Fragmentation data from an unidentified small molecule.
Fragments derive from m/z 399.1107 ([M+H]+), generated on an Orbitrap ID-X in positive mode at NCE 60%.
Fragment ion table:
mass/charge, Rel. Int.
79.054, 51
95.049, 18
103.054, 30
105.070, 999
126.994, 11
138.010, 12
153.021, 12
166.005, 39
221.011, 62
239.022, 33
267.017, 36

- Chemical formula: C21H19ClN2O4
- Best-matching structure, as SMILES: c1(Cl)ccccc1-n1nc(C(=O)OCC)c(OCc2ccc(C)cc2)cc1=O
